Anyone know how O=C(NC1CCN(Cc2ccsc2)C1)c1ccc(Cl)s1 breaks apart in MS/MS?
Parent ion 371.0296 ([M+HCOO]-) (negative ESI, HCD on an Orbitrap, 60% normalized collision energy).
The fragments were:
<peaks>
(44.9977,89%)
(80.9797,38%)
(116.9565,100%) C4H2ClS-
</peaks>
